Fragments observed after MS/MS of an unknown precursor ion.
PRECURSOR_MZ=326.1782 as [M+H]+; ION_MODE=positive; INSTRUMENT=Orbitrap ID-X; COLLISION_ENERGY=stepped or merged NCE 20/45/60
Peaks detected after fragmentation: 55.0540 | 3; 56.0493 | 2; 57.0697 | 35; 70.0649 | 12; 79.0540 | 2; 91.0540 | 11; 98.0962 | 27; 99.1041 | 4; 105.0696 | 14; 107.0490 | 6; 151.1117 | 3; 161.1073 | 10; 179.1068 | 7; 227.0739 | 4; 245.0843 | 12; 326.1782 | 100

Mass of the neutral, [M+H]+ basis: 326.1782 - 1.0073 = 325.1709 Da
12 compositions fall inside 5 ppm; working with C17H27NO3S (-0.7 ppm; RDBE 5).
Reading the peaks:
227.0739 C11H15O3S+, loss of C6H13N
107.0490 C7H7O+, loss of C10H21NO2S
99.1041 C6H13N+, loss of C11H15O3S
98.0962 C6H12N+, loss of C11H16O3S
91.0540 C7H7+, loss of C10H21NO3S
70.0649 C4H8N+, loss of C13H20O3S
57.0697 C4H9+, loss of C13H19NO3S; butyl cation
Cleavage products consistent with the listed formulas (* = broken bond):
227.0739 *S(=O)(=O)c1ccc(OC)c(C(C)(C)C)c1
107.0490 *c1ccc(OC)c(*)c1
99.1041 *N1CCCCCC1
98.0962 *N1CCCCCC1
Compound: COc1ccc(S(=O)(=O)N2CCCCCC2)cc1C(C)(C)C; Formula: C17H27NO3S
